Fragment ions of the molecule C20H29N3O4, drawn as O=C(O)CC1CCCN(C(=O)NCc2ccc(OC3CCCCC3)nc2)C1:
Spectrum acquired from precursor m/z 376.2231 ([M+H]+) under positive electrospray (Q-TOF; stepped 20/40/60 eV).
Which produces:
peak_list = [(376.224, 24, "C20H30N3O4+"), (294.146, 93, "C14H20N3O4+"), (199.109, 22, "C9H15N2O3+"), (151.051, 26, "C7H7N2O2+"), (144.103, 18, "C7H14NO2+"), (126.092, 100, "C7H12NO+"), (108.045, 13, "C6H6NO+"), (96.045, 22, "C5H6NO+")]
Collision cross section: 197.6
